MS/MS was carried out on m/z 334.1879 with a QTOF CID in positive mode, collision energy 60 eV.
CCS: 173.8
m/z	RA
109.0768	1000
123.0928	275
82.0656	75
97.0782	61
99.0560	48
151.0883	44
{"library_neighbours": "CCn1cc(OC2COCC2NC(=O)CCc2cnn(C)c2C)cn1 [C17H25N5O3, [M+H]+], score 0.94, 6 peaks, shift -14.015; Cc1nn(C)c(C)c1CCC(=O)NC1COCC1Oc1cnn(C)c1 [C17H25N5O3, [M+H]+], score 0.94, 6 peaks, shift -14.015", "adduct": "[M+H]+", "neutral_mass": "333.1801", "candidate_formulas": "C8H25ClFN9O2 (+0.7 ppm), C16H23N5O3 (+1.6 ppm), C14H28N3O4P (-3.4 ppm), C11H23F4N5O2 (+5.5 ppm); 23 CHNOPSFCl formulas within 10 ppm", "formula": "C16H23N5O3", "groups": "amide, pyrazole", "smiles": "Cc1c(CCC(=O)NC2COCC2Oc2cnn(C)c2)cnn1C"}
